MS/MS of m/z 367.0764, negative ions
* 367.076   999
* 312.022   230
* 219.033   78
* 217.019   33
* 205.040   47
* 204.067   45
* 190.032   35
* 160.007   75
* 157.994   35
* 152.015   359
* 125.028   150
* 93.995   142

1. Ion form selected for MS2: [M-H]-
2. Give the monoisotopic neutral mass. 368.0842
3. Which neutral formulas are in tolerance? C16H17FN2O5S (-1.5 ppm), C12H13F5N6S (-1.6 ppm), C15H16N2O9 (-5.2 ppm), C22H10F2N4 (-10.0 ppm); 154 CHNOPSFCl formulas within 10 ppm
4. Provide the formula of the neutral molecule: C16H17FN2O5S
5. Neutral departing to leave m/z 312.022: C4H7
6. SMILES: CNS(=O)(=O)c1cc(C(=O)Nc2cc(F)ccc2OCC2CC2)co1
7. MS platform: Bruker timsTOF Pro 2
8. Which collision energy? stepped 20/40/60 eV
9. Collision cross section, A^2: 189.5
